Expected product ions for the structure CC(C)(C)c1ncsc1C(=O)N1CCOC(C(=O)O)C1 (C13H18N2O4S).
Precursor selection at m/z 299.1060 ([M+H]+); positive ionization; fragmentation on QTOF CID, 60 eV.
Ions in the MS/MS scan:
tall, above 30% of base peak: m/z 86.006 [C3H4NS+] 112.022 126.037 [C6H8NS+] 127.045 [C6H9NS+] 142.069 [C7H12NS+]
medium, 5-30%: m/z 83.990 [C3H2NS+] 84.044 [C4H6NO+] 86.060 [C4H8NO+] 97.011 98.007 99.014 111.985 [C4H2NOS+] 113.042 124.022 [C6H6NS+] 130.049 [C5H8NO3+] 140.053 [C7H10NS+]
CCS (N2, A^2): 163.8
